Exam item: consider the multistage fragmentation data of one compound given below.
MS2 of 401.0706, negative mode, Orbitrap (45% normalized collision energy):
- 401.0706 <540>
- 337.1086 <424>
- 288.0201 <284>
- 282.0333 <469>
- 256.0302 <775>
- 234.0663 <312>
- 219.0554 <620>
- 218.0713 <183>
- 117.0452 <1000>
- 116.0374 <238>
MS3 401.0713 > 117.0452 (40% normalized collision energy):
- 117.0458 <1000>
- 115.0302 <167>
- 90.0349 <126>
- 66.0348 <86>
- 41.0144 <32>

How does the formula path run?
C21H13N4O3S- -(C14H8N2O3S)-> C7H5N2-
1. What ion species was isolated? [M-H]-
2. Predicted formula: C21H14N4O3S
3. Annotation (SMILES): N#Cc1ccc(NS(=O)(=O)c2cccc(-c3nc(-c4ccccc4)no3)c2)cc1
4. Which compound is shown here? N-(4-CYANOPHENYL)-3-(3-PHENYL-1,2,4-OXADIAZOL-5-YL)BENZENE-1-SULFONAMIDE
